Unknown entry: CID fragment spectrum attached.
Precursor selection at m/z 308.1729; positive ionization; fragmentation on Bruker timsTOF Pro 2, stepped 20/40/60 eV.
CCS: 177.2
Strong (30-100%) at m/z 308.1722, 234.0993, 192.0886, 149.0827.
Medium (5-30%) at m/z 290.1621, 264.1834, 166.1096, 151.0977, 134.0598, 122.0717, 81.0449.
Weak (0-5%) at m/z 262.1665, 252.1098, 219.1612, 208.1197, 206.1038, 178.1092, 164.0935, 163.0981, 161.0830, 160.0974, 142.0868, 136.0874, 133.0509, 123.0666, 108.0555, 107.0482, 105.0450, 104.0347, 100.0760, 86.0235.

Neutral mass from [M+H]+: 308.1729 - 1.0073 = 307.1656 Da.
Candidates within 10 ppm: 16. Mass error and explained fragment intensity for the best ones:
C14H21N5O3 +3.9 ppm, 100%
C12H18FN9 -4.2 ppm, 77%
C14H29NO2S2 +5.4 ppm, 43%
C13H25NO7 +8.2 ppm, 54%
Only C14H21N5O3 explains m/z 234.0993, assigning it to C10H12N5O2+; C12H18FN9 does not.
On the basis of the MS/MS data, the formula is C14H21N5O3 (+3.9 ppm; 7 rings and double bonds).
Can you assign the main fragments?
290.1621 C14H20N5O2+, loss of water (H2O)
264.1834 C13H22N5O+, loss of carbon dioxide (CO2)
234.0993 C10H12N5O2+, loss of C4H10O
192.0886 C8H10N5O+, loss of C6H12O2
178.1092 C8H12N5+, loss of C6H10O3
166.1096 C7H12N5+, loss of C7H10O3
151.0977 C7H11N4+, loss of C7H11NO3
149.0827 C7H9N4+, loss of C7H13NO3
123.0666 C5H7N4+, loss of C9H15NO3
The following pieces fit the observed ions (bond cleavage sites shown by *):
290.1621 *C(=O)C(C(=O)Nc1n[nH]c2c1c(CC)nn2C)C(C)(C)C
264.1834 *C(C(=O)Nc1n[nH]c2c1c(CC)nn2C)C(C)(C)C
234.0993 *C(=O)C(*)C(=O)Nc1n[nH]c2c1c(CC)nn2C
192.0886 *C(=O)Nc1n[nH]c2c1c(CC)nn2C
So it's CCc1nn(C)c2[nH]nc(NC(=O)C(C(=O)O)C(C)(C)C)c12, which fits C14H21N5O3.
